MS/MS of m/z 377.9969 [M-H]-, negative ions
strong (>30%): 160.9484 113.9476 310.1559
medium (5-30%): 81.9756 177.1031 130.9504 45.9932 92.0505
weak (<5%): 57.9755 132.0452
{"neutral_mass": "379.0045", "formula": "C13H9N5O5S2", "class": "Thioethers / Aryl thioethers", "name": "BI-78D3", "smiles": "c1cc2c(cc1-n1c(Sc3ncc([N+](=O)[O-])s3)n[nH]c1=O)OCCO2", "instrument": "Orbitrap ID-X, MSn scans merged into one pseudo-MS2", "collision_energy": "stepped or merged NCE 15/20/40/60"}
